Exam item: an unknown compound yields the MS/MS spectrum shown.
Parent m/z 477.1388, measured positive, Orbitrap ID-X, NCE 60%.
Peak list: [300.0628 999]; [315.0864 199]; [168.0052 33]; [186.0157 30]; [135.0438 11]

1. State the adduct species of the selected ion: [M+H]+
2. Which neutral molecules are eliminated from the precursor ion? C6H10O5 (an anhydrohexose) to 315.0864
3. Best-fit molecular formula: C23H24O11
4. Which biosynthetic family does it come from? Shikimates and Phenylpropanoids > Flavonoids
5. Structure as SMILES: COc1ccc(-c2cc(=O)c3c(O)c(OC)c(OC4OC(CO)C(O)C(O)C4O)cc3o2)cc1
6. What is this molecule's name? linaroside
